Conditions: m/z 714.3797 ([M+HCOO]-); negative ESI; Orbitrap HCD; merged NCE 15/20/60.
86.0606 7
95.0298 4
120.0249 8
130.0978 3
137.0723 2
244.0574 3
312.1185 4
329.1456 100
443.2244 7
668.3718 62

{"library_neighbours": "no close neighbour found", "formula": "C35H49F2N7O4", "class": "Organic acids and derivatives > Carboxylic acids and derivatives > Amino acids, peptides, and analogues", "smiles": "CCC(CC)(NC(=O)C(C)C)C(=O)NC(CCCN=C(N)N)C(=O)NC1(C(=O)NC(c2ccc(F)cc2)c2ccc(F)cc2)CCCC1"}
